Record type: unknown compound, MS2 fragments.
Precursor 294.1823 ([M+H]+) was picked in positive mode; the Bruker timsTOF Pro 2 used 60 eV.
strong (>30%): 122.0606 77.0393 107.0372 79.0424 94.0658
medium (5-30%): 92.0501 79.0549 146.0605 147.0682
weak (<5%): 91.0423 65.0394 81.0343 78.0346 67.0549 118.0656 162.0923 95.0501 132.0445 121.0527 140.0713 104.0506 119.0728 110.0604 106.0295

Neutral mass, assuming [M+H]+: 294.1823 - 1.0073 = 293.1750 Da.
Within 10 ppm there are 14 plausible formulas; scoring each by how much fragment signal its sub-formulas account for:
C15H23N3O3 +3.7 ppm, 100%
C13H20FN7 -4.8 ppm, 57%
C9H24N7O2P +7.2 ppm, 44%
C10H21F2N7O -8.7 ppm, 44%
C8H20FN9O2 +9.0 ppm, 47%
Alternative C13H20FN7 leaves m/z 81.0343 unexplained; C15H23N3O3 annotates it as C5H5O+.
We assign C15H23N3O3, which fits the MS/MS peaks best (+3.7 ppm; RDBE = 6).
What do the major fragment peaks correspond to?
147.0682 C9H9NO+, loss of C6H15N2O2
146.0605 C9H8NO+, loss of C6H16N2O2
122.0606 C7H8NO+, loss of C8H16N2O2
107.0372 C6H5NO+, loss of C9H19N2O2
94.0658 C6H8N+, loss of C9H16N2O3
92.0501 C6H6N+, loss of C9H18N2O3
91.0423 C6H5N+, loss of C9H19N2O3
79.0424 C5H5N+, loss of C10H19N2O3
77.0393 C6H5+, loss of C9H19N3O3
Structure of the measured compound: 2-{[(6-methoxypyridin-2-yl)methyl]amino}-1-(morpholin-4-yl)butan-1-one, C15H23N3O3, CCC(NCc1cccc(OC)n1)C(=O)N1CCOCC1.
